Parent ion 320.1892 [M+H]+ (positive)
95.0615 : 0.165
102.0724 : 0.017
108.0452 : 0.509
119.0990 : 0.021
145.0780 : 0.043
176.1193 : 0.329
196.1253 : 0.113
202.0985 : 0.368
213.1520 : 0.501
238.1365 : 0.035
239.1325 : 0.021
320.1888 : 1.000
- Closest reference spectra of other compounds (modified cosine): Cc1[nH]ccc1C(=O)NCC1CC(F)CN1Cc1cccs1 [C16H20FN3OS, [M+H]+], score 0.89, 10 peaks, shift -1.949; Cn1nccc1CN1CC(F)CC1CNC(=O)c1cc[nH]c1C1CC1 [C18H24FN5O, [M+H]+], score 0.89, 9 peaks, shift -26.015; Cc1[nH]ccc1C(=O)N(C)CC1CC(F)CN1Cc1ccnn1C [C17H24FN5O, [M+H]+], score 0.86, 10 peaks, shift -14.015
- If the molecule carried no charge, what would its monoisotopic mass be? 319.1808
- Candidate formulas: C18H26ClN3 (+1.2 ppm), C15H27ClFN3O (-2.3 ppm), C8H24ClF2N9 (+2.5 ppm), C16H22FN5O (+3.4 ppm), C15H30ClN3S (-9.3 ppm); 17 CHNOPSFCl formulas within 10 ppm
- Empirical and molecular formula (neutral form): C16H22FN5O
- What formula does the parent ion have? C16H23FN5O+
- Fragmentation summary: 213.1520 C10H18FN4+; 202.0985 C11H12N3O+; 196.1253 C10H15FN3+; 145.0780 C6H10FN2O+; 108.0452 C6H6NO+
- Suggested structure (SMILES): Cc1[nH]ccc1C(=O)NCC1CC(F)CN1Cc1ccnn1C
- Instrument: Bruker timsTOF Pro 2
- CE: 20 eV
- CCS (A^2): 173.1
